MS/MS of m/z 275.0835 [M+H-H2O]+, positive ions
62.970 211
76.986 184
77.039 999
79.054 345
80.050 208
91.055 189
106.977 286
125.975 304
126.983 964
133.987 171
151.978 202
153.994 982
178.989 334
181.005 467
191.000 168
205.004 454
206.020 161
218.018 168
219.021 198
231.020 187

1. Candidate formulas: C15H17O4P (+1.2 ppm), C12H15F3N2OS (+3.7 ppm), C7H18F2N4O2S2 (+9.8 ppm); 46 CHNOPSFCl formulas within 10 ppm
2. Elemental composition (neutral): C12H15F3N2OS
3. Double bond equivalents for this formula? 5
4. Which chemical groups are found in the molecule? alcohol, piperidine, thiazole, trifluoromethyl
5. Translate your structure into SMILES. s1c(C(F)(F)F)cnc1N1CCCC(O)(C2CC2)C1
6. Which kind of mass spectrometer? Bruker timsTOF Pro 2
7. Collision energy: 60 eV
8. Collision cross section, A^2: 157.5
